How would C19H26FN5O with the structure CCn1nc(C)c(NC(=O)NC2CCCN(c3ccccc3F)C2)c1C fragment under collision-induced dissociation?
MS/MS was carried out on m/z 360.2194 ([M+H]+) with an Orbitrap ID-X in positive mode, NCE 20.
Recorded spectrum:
Product m/z  int
166.0975  100
178.1027  80
195.1293  78
360.2190  38
221.1086  10
140.1182  4
